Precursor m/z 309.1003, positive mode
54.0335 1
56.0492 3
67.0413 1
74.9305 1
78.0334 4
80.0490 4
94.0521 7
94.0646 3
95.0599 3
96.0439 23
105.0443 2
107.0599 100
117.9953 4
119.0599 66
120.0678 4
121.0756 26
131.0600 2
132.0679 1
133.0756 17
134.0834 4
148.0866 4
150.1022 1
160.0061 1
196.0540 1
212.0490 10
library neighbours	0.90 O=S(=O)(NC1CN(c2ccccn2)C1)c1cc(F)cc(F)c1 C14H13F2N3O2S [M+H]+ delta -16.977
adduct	[M+H]+
candidate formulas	C8H17ClN8OS (-1.4 ppm), C13H19ClF2N2S (+1.5 ppm), C13H16N4O3S (-4.2 ppm); 28 CHNOPSFCl formulas within 5 ppm
formula	C13H16N4O3S
precursor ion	C13H17N4O3S+
fragments	212.0490 C8H10N3O2S+; 133.0756 C8H9N2+; 121.0756 C7H9N2+; 119.0599 C7H7N2+; 117.9953 C3H4NO2S+; 107.0599 C6H7N2+; 96.0439 C5H6NO+; 94.0521 C5H6N2+
groups	sulfonamide; pyridine
name	3,5-dimethyl-N-[1-(pyridin-2-yl)azetidin-3-yl]-1,2-oxazole-4-sulfonamide
smiles	Cc1noc(C)c1S(=O)(=O)NC1CN(c2ccccn2)C1
instrument	Orbitrap ID-X
collision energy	60% (normalized)
